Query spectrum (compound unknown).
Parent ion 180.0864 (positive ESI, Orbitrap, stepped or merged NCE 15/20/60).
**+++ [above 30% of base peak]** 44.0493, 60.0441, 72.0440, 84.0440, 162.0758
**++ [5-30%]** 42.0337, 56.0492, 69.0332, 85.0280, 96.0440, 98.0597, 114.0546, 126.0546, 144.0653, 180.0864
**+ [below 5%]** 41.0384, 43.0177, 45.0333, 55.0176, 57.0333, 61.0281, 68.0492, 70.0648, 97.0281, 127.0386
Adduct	[M+H]+
Formula	C6H13NO5
Smiles	NC(C(O)C=O)C(O)C(O)CO
Name	Kanosamine
